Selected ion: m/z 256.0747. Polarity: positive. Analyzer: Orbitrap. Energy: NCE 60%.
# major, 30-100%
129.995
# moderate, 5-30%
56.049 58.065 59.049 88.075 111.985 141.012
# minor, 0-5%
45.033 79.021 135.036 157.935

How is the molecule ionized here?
[M+H]+
Exact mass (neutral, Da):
255.0678
Elemental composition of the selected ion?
C10H14N3O3S+
Which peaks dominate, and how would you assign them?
111.985 C4H2NOS+, 88.075 C4H10NO+, 59.049 C3H7O+, 58.065 C3H8N+, 56.049 C3H6N+
Which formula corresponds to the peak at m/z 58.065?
C3H8N+
From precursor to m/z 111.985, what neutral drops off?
C6H12N2O2
Best-fit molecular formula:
C10H13N3O3S
What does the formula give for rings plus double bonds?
6
What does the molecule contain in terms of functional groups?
amide; lactam; methoxy; thiazole
Top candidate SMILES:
COCCN1CN(C(=O)c2cscn2)CC1=O
